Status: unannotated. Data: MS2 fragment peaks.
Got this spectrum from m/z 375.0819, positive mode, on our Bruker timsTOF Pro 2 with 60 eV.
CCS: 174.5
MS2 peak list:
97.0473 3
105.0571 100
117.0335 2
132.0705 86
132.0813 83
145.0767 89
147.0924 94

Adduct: [M+H]+
Fragments: 147.0924 C9H11N2+, 145.0767 C9H9N2+, 132.0813 C9H10N+, 132.0705 C8H8N2+, 105.0571 C7H7N+
Formula: C17H19BrN4O
Name: N-[(5-bromopyridin-3-yl)methyl]-1-(1-methyl-1H-pyrazol-5-yl)bicyclo[2.1.1]hexane-5-carboxamide
Smiles: Cn1nccc1C12CCC(C1)C2C(=O)NCc1cncc(Br)c1
